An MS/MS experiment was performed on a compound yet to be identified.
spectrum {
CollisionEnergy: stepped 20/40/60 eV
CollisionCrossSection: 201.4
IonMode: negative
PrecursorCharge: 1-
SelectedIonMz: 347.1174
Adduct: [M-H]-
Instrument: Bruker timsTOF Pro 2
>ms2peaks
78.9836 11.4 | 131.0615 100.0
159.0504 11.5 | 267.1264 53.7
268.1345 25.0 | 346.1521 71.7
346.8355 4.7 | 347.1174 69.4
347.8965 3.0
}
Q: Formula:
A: C16H20N4O3S
Q: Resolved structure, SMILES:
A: Cn1cc(CCC(=O)Nc2cccc3c2CCN3S(C)(=O)=O)cn1
